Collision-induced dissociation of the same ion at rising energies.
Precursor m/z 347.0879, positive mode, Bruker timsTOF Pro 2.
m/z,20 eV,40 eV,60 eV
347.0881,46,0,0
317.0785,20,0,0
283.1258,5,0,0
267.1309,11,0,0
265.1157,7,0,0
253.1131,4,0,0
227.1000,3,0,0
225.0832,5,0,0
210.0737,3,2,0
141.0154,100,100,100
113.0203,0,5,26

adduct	[M+H]+
formula	C14H16F2N2O4S
smiles	O=C(c1c(F)cccc1F)N1CCN(S(=O)(=O)C2COC2)CC1
